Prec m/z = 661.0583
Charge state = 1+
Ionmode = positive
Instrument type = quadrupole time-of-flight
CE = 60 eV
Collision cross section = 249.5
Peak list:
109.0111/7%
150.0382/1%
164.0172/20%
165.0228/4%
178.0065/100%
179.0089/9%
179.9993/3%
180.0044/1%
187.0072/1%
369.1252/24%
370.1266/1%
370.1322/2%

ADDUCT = [2M+Na]+
FORMULA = C15H13NO3S2
FRAGMENTS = 178.0065 C7H7NaO2S+, 109.0111 C6H5S+
RDBE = 10
SMILES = COc1ccccc1S(=O)Cc1ncc(-c2cccs2)o1
